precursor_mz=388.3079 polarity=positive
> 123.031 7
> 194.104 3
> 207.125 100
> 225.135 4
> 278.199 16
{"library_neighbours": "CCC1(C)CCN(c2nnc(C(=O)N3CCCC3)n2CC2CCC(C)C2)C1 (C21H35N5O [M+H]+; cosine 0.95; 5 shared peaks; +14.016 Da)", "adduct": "[M+H]+", "formula": "C22H37N5O", "smiles": "CCC1(C)CCN(c2nnc(C(=O)N3CCCC3)n2CCC(C)(C)C2CC2)C1", "instrument": "Bruker timsTOF Pro 2", "collision_energy": "60 eV", "ccs": "202.3"}
